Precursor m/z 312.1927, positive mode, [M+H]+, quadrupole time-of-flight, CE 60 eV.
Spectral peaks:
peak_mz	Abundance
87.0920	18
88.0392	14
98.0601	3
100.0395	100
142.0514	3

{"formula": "C15H25N3O4", "smiles": "CC(C)(C)C(=O)N1CCN(C(=O)CCN2CCOC2=O)CC1"}
